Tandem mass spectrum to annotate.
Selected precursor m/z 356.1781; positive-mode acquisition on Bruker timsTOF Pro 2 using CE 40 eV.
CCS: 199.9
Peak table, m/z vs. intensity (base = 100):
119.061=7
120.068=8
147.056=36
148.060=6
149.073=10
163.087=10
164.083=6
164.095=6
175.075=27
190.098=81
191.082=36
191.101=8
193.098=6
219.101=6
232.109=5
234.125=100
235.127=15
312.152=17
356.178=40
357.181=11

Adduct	[M+H]+
Formula	C20H22FN3O2
Smiles	c1cc(C(=O)NC2CC(c3ccccc3F)C2)cnc1N1CCOCC1
